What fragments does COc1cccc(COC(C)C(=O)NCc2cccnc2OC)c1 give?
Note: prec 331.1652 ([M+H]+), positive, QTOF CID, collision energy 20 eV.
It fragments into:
30-100% at m/z 121.0653 331.1657.
5-30% at m/z 122.0625 135.0810 230.1184 242.1181.
CCS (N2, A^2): 171.5
